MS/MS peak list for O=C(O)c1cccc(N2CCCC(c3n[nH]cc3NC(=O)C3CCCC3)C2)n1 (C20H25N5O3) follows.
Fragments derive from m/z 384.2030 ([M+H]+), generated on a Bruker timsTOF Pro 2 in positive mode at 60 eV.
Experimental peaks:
95.0612  10% C5H7N2+
96.0566  17% C4H6N3+
105.0454  31% C6H5N2+
107.0614  15% C6H7N2+
119.0608  13% C7H7N2+
122.0715  15% C6H8N3+
123.0564  11% C6H7N2O+
123.0925  14% C7H11N2+
131.0616  12% C8H7N2+
133.0772  27% C8H9N2+
134.0717  11% C7H8N3+
145.0765  11% C9H9N2+
146.0728  22% C8H8N3+
148.0877  16% C8H10N3+
150.1034  30% C8H12N3+
191.0809  12% C10H11N2O2+
198.1032  13% C12H12N3+
215.1289  34% C12H15N4+
225.1138  11% C13H13N4+
242.1403  100% C13H16N5+
Ion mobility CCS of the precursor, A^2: 189.6
